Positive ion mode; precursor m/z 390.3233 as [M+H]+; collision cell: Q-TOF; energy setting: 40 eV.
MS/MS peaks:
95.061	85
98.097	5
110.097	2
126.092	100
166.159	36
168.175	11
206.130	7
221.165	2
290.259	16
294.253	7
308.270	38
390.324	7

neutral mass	389.3155
precursor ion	C22H40N5O+
formula	C22H39N5O
name	1-[(1-methyl-1H-imidazol-2-yl)methyl]-N-{[1-(3-methylbutyl)piperidin-4-yl]methyl}piperidine-4-carboxamide
smiles	CC(C)CCN1CCC(CNC(=O)C2CCN(Cc3nccn3C)CC2)CC1
